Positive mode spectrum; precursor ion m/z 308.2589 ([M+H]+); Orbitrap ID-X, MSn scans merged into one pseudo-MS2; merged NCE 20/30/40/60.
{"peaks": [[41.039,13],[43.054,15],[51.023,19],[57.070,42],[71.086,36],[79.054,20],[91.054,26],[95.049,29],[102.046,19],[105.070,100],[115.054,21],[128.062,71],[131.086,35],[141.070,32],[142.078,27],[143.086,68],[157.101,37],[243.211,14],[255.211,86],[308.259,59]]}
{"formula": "C19H33NO2", "smiles": "CCCCCCCCc1ccc(CCC(N)(CO)CO)cc1", "name": "Fingolimod"}
